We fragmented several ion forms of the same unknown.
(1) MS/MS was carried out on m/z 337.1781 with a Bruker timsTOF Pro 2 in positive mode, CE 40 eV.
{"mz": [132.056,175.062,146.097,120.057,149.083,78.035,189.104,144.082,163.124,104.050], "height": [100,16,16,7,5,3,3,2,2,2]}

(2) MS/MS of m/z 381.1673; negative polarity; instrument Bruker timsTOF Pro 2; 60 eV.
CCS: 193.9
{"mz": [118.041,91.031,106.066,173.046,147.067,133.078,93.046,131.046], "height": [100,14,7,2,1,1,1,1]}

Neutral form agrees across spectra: 336.1708 from 337.1781 as [M+H]+, 336.1691 from 381.1673 as [M+HCOO]-.
FORMULA	C18H20N6O
FRAGMENTS	from the [M+HCOO]- precursor, 118.041 C6H4N3-; 106.066 C7H8N-; 91.031 C5H3N2-
SMILES	O=C(NCc1nnc2ccccn12)NC1CCN(c2ccccc2)C1
